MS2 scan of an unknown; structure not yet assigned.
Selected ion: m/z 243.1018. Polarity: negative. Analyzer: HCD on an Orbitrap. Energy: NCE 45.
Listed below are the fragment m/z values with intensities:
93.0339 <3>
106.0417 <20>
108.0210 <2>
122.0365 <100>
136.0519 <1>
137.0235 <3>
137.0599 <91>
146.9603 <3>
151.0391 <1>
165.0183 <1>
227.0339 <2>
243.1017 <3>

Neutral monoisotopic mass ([M-H]-): 243.1018 + 1.0073 = 244.1091 Da
5 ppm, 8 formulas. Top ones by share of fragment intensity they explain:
C9H17N4O2P +0.7 ppm, 96%
C8H13FN6O2 +2.8 ppm, 96%
C15H16O3 -3.6 ppm, 97%
C6H18FN4O3P -4.0 ppm, 96%
Note: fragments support C15H16O3 best. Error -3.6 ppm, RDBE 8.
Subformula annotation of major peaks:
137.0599 C8H9O2-, loss of C7H6O
122.0365 C7H6O2-, loss of C8H9O
106.0417 C7H6O-, loss of C8H9O2
93.0339 C6H5O-, loss of C9H10O2
Proposed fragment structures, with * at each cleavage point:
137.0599 *Cc1cc(O)cc(OC)c1
122.0365 *c1cc(O)cc(OC)c1
106.0417 *Cc1ccccc1O
93.0339 *c1ccccc1O
Natural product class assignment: Shikimates and Phenylpropanoids / Stilbenoids / Monomeric stilbenes
Confirmed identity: Batatasin IV, C15H16O3, Oc1cc(CCc2ccccc2O)cc(OC)c1
